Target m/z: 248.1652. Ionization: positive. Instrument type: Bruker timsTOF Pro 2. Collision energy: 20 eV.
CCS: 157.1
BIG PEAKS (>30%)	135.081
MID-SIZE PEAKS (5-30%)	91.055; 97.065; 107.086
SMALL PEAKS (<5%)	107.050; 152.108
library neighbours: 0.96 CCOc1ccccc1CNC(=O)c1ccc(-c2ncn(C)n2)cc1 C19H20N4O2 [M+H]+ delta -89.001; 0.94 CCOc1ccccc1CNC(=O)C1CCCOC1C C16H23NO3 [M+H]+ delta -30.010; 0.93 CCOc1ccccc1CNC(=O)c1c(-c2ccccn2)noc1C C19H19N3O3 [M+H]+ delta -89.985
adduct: [M+H]+
formula: C15H21NO2
diagnostic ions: 91.055 = benzyl/tropylium
rdbe: 6
smiles: CCOc1ccccc1CNC(=O)C1CC1(C)C
